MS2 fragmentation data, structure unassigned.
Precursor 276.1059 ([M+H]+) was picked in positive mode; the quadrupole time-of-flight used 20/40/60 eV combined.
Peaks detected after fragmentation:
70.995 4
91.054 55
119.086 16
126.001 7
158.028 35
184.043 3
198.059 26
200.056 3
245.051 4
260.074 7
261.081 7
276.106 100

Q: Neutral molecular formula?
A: C15H17NO2S
Q: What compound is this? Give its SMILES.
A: COC(=O)c1sc(C(C)(C)c2ccccc2)nc1C
